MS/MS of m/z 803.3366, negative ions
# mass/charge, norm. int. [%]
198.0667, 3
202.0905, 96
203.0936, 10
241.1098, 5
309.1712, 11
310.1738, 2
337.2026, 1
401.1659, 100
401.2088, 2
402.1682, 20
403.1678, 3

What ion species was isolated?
[2M-H]-
Provide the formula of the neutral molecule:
C20H26N4O3S
Label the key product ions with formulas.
241.1098 C13H13N4O-
How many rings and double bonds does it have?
10
Which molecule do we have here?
N-(1-benzyl-1H-pyrazol-4-yl)-1,1-dioxo-1lambda6-thia-4-azaspiro[5.5]undecane-4-carboxamide
SMILES:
O=C(Nc1cnn(Cc2ccccc2)c1)N1CCS(=O)(=O)C2(CCCCC2)C1
Which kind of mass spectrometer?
Bruker timsTOF Pro 2
Which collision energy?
40 eV
CCS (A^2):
269.6
